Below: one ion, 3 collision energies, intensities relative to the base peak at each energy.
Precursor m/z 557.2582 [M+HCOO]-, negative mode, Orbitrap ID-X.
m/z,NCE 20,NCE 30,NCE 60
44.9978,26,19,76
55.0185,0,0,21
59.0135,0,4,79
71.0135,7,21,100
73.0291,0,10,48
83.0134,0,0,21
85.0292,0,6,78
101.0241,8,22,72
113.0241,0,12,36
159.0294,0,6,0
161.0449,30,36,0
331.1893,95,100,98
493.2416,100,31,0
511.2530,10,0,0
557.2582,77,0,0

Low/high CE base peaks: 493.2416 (C26H37O9-) / 71.0135 (C3H3O2-).
1. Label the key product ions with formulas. 511.2530 C26H39O10-, 493.2416 C26H37O9-, 331.1893 C20H27O4-, 161.0449 C6H9O5-, 113.0241 C5H5O3-, 101.0241 C4H5O3-, 85.0292 C4H5O2-, 83.0134 C4H3O2-
2. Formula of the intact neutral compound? C26H40O10
3. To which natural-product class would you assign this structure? Terpenoids; Diterpenoids; Labdane diterpenoids
4. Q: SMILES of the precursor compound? CC1(CO)C(OC2OC(CO)C(O)C(O)C2O)CCC2(C)C(CC=C3C(=O)OCC3O)C(=C)CCC12
5. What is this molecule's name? 3-O-beta-D-Glucopyranosylandrographolide
6. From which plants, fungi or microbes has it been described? Andrographis paniculata
